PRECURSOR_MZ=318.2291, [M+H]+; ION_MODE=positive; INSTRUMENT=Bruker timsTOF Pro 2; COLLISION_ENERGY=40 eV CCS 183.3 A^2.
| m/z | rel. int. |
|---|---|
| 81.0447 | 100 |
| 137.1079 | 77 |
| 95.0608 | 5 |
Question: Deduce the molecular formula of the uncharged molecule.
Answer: C17H27N5O
Question: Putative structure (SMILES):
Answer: CC(C)Cn1cc(CNC2CCCOC2c2cnn(C)c2)cn1
